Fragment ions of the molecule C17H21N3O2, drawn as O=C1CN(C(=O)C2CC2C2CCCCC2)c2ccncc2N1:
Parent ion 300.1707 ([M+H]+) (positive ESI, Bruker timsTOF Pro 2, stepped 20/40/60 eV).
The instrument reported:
above 30% of base peak	150.0672; 300.1714
5-30%	91.0554; 122.0721; 133.1019; 105.0709
below 5%	81.0713; 79.0554; 107.0864; 151.1126; 95.0615
CCS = 181.7
